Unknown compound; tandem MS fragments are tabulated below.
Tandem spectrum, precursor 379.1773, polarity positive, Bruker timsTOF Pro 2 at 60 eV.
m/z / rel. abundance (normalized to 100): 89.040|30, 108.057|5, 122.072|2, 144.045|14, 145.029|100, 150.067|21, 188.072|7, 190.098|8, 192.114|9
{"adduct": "[M+H]+", "formula": "C21H22N4O3", "smiles": "O=C(c1cc2ccccc2o1)N1CCOC(c2ccnc(N3CCCC3)n2)C1"}
